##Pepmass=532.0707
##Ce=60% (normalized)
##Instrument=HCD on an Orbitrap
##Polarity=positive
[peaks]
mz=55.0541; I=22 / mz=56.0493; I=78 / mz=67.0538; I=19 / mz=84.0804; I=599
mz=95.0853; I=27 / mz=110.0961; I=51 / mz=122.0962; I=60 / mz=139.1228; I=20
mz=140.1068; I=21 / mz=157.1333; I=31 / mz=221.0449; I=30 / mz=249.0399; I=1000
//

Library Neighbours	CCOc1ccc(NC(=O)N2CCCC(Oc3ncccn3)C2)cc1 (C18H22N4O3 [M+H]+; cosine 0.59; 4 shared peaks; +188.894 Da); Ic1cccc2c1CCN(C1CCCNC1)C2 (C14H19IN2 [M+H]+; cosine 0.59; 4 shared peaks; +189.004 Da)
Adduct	[M+H]+
Neutral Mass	531.0631
Formula	C21H21F3IN3O2
Fragments	249.0399 C13H6F3NO+; 122.0962 C8H12N+; 110.0961 C7H12N+; 84.0804 C5H10N+; 56.0493 C3H6N+
Class	Benzenoids > Benzene and substituted derivatives > Benzoic acids and derivatives
Groups	amide; alcohol; secondary amine; aniline nitrogen; benzene ring; piperidine; aryl fluoride
Smiles	O=C(c1ccc(F)c(F)c1Nc1ccc(I)cc1F)N1CC(O)(C2CCCCN2)C1
Name	Cobimetinib
